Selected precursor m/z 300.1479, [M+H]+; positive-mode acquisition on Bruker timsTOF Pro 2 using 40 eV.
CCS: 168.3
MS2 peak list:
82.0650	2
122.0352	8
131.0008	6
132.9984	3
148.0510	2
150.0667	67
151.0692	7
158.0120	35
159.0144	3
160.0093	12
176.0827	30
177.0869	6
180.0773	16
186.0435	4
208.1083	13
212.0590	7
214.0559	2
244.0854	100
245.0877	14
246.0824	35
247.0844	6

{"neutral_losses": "C4H8 (butene) to 244.0854", "formula": "C14H22ClN3O2", "name": "2-tert-butyl-4-chloro-5-(4-methoxypiperidin-1-yl)-2,3-dihydropyridazin-3-one", "smiles": "COC1CCN(c2cnn(C(C)(C)C)c(=O)c2Cl)CC1"}
